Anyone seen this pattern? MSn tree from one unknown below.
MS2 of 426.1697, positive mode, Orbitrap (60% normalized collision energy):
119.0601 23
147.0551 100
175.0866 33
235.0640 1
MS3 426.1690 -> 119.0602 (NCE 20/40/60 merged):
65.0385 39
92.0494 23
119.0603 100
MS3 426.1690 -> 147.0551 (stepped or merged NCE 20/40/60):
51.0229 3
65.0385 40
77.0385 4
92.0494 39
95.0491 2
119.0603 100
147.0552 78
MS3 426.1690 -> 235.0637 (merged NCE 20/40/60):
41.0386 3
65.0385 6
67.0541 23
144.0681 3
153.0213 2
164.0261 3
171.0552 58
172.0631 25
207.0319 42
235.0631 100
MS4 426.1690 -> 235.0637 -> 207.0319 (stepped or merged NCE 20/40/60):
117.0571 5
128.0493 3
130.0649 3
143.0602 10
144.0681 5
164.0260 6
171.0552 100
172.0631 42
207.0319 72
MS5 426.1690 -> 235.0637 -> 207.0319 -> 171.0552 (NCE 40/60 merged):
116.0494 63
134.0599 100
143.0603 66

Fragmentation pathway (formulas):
C22H25ClN5O2+ -(C15H18ClN3O2)-> C7H7N2+
C22H25ClN5O2+ -(C14H18ClN3O)-> C8H7N2O+
C22H25ClN5O2+ -(C10H13N3O)-> C12H12ClN2O+ -(C2H4)-> C10H8ClN2O+ -(ClH)-> C10H7N2O+
1. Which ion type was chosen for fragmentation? [M+H]+
2. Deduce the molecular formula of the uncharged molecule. C22H24ClN5O2
3. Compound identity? domperidone
4. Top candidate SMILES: O=c1[nH]c2ccccc2n1CCCN1CCC(n2c(=O)[nH]c3cc(Cl)ccc32)CC1
